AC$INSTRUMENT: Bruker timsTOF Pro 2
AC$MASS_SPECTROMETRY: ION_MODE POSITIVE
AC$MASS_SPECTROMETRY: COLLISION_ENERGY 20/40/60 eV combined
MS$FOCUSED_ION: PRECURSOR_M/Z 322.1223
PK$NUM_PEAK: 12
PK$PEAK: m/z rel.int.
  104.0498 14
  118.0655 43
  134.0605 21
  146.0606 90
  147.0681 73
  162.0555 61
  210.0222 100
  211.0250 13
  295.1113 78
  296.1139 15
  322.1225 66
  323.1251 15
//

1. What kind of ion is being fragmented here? [M+H]+
2. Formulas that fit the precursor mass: C15H19N3O3S (+1.0 ppm), C11H23F3NO2PS (+3.4 ppm), C10H19F4N3O2S (+5.0 ppm), C7H18ClF2N7O3 (+7.0 ppm), C8H19F3N5O3P (-8.5 ppm); 51 CHNOPSFCl formulas within 10 ppm
3. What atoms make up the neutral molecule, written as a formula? C15H19N3O3S
4. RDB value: 8
5. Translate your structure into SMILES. CC(C)(C)C(C#N)NS(=O)(=O)c1ccc2c(c1)CCC(=O)N2
